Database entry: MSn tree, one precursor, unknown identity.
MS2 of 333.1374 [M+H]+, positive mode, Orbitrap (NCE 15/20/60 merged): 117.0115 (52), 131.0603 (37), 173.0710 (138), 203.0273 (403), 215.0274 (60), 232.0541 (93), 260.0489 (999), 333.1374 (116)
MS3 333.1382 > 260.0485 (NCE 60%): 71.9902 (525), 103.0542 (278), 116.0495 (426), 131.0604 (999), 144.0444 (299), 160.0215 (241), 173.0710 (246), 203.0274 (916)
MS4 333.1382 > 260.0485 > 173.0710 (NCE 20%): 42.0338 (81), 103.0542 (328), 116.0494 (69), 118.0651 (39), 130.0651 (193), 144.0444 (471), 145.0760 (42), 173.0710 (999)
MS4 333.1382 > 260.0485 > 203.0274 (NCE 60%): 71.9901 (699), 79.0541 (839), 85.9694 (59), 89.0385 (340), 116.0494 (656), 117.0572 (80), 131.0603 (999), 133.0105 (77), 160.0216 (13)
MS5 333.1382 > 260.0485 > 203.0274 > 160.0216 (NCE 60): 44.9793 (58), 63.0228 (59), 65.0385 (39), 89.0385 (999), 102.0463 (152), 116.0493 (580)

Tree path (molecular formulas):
C16H21N4O2S+ -(C4H11N)-> C12H10N3O2S+ -(C2HNOS)-> C10H9N2O+
C16H21N4O2S+ -(C4H11N)-> C12H10N3O2S+ -(C2H3NO)-> C10H7N2OS+ -(CHNO)-> C9H6NS+
Chemical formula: C16H20N4O2S
SMILES: CC(C)(C)NC(=O)CSc1nc(=O)c(-c2ccccc2)c(N)[nH]1
